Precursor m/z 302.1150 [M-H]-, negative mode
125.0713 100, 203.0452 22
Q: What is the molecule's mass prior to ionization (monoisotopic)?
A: 303.1219
Q: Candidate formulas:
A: C15H17N3O4 (+1.2 ppm), C9H23Cl2N5O2 (-2.0 ppm), C12H18FN3O5 (-2.5 ppm), C8H14F5N7 (-2.7 ppm), C12H24ClF2NOS (-4.1 ppm); 19 CHNOPSFCl formulas within 5 ppm
Q: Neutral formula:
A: C15H17N3O4
Q: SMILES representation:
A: CC(C)(C)C(=O)Nc1nnc(-c2ccc3c(c2)OCCO3)o1
Q: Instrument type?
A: Orbitrap ID-X
Q: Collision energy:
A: NCE 45
